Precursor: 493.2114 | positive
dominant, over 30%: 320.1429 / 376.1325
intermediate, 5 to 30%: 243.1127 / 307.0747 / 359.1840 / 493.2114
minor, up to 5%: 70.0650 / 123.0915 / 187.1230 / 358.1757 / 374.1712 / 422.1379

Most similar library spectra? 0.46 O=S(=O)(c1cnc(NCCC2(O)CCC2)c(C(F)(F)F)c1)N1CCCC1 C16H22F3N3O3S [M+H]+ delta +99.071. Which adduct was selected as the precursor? [M+H]+. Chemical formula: C23H32N4O6S. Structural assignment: O=C(CN1C(=O)C2CCCCN2c2ccc(S(=O)(=O)N3CCCC3)cc21)NCC1COCCO1. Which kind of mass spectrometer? Orbitrap ID-X. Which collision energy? NCE 20%.
